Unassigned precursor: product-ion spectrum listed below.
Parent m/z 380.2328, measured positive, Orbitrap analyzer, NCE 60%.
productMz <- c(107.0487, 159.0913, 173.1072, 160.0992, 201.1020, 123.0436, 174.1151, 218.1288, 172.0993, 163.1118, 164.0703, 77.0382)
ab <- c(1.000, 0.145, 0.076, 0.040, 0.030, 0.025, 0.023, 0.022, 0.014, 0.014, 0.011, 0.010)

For [M+H]+ the neutral molecule weighs 380.2328 - 1.0073 = 379.2255.
Against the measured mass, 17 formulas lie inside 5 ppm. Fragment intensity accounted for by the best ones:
C13H27F2N9O2 -0.1 ppm, 80%
C23H29N3O2 -1.2 ppm, 100%
C14H31FN7O2P -1.5 ppm, 87%
C16H26FN9O +2.9 ppm, 97%
C20H30FN3O3 -4.2 ppm, 100%
Candidate C23H29N3O2 preferred (-1.2 ppm, RDBE 11); candidates such as C20H30FN3O3 achieve the same coverage only with more heteroatom kinds.
Breaking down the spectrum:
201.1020 C12H13N2O+, loss of C11H17NO
173.1072 C11H13N2+, loss of C12H17NO2
160.0992 C10H12N2+, loss of C13H18NO2
159.0913 C10H11N2+, loss of C13H19NO2
107.0487 C7H7O+, loss of C16H23N3O; hydroxybenzyl
Pieces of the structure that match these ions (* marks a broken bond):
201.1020 *C(=O)CCc1ccc2nc(CC)[nH]c2c1
173.1072 *CCc1ccc2nc(CC)[nH]c2c1
160.0992 *Cc1ccc2nc(CC)[nH]c2c1
159.0913 *Cc1ccc2nc(CC)[nH]c2c1
It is N-[(4-BUTOXYPHENYL)METHYL]-3-(2-ETHYL-1H-1,3-BENZODIAZOL-5-YL)PROPANAMIDE, C23H29N3O2; SMILES string [nH]1c(CC)nc2ccc(CCC(=O)NCc3ccc(OCCCC)cc3)cc12.
